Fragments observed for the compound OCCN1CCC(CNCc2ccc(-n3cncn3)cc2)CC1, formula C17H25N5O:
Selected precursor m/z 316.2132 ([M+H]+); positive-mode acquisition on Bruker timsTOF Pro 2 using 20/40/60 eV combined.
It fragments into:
**large** 142.124
**medium** 98.097, 104.050, 131.061, 158.072, 316.214
**small** 77.039
